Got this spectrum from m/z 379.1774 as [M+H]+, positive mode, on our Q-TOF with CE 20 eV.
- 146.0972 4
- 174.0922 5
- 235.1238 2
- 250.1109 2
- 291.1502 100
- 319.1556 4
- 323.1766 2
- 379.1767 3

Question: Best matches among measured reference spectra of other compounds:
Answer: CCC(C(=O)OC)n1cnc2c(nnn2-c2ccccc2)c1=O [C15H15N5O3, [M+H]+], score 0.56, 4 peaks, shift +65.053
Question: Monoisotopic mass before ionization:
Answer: 378.1692
Question: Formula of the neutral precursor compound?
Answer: C21H22N4O3
Question: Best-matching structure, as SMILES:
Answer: CCC(C(=O)OC)N(C(=O)c1cn(-c2cccc(C)c2)nn1)c1ccccc1
